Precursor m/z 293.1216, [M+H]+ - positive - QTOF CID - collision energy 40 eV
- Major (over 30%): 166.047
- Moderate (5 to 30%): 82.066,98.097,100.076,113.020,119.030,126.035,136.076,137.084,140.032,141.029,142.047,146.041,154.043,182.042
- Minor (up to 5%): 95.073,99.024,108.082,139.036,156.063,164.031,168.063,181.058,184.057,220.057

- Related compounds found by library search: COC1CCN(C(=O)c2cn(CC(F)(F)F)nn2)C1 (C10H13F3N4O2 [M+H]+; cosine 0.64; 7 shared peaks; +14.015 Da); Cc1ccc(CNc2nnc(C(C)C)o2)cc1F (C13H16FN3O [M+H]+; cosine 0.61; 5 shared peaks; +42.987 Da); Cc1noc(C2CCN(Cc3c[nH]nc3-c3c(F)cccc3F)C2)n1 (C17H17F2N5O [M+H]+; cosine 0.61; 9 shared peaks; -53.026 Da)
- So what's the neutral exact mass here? 292.1136
- Which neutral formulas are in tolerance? C14H14F2N4O (+2.6 ppm), C10H19F3O6 (+3.3 ppm), C9H20F3N2O3P (-7.0 ppm); 30 CHNOPSFCl formulas within 10 ppm
- Write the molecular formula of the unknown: C14H14F2N4O
- Substructure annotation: lactam, benzene ring, aryl fluoride
- In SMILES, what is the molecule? O=C1CCCCN1Cc1cn(-c2cccc(F)c2F)nn1
